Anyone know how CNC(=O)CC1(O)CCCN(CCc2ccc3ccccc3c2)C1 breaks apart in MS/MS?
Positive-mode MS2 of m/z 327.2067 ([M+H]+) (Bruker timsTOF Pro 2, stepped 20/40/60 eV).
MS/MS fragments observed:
96.081/0.02[C6H10N+] 112.076/0.03[C6H10NO+] 115.055/0.07 127.055/0.07[C10H7+] 128.062/0.06[C10H8+] 129.070/0.09[C10H9+] 152.062/0.02[C12H8+] 153.070/0.21[C12H9+] 154.078/0.12[C12H10+] 155.086/1.00[C12H11+] 167.119/0.04[C9H15N2O+] 185.129/0.02[C9H17N2O2+] 250.159/0.21[C18H20N+] 309.197/0.35[C20H25N2O+] 327.208/0.63[C20H27N2O2+]
